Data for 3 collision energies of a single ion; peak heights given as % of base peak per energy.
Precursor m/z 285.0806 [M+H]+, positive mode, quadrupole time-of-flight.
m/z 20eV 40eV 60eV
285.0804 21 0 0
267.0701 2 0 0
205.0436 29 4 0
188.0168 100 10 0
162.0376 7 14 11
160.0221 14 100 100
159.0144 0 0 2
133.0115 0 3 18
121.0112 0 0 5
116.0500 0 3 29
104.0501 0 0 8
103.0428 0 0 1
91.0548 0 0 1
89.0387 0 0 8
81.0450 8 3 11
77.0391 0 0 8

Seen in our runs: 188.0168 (C10H6NOS+) tops the low-energy scan, 160.0221 (C9H6NS+) tops the high-energy scan.
Interpreted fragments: 205.0436 C10H9N2OS+; 188.0168 C10H6NOS+; 162.0376 C9H8NS+; 160.0221 C9H6NS+; 81.0450 C4H5N2+. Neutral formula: C14H12N4OS. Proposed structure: O=C(NCc1cc[nH]n1)c1cnc(-c2ccccc2)s1.
